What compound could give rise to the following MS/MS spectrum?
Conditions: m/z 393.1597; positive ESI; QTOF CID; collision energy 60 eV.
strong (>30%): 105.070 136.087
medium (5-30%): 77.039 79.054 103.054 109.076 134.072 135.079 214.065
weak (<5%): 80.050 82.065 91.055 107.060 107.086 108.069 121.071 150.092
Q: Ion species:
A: [M+H]+
Q: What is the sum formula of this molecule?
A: C18H24N4O4S
Q: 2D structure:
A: COc1ccc(C)cc1CNC(=O)C1c2cnn(C)c2CCN1S(C)(=O)=O
